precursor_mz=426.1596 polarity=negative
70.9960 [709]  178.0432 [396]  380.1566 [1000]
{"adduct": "[M+HCOO]-", "formula": "C20H23N5OS", "precursor_ion": "C21H24N5O3S-", "smiles": "c1ccc2c(c1)CC(C)N2CCNC(=O)c1sc(-c2cnn(C)c2)nc1C", "instrument": "Bruker timsTOF Pro 2", "collision_energy": "20/40/60 eV combined", "ccs": "211.1"}
